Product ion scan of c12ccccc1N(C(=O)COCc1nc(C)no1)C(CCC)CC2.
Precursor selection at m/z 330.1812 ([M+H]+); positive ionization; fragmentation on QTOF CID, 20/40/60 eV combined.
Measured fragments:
97.040	60	C4H5N2O+
106.066	16	C7H8N+
118.066	25	C8H8N+
127.051	100	C5H7N2O2+
132.081	18	C9H10N+
155.046	88	C6H7N2O3+
188.144	37	C13H18N+
330.181	67	C18H24N3O3+
CCS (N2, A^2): 178.7
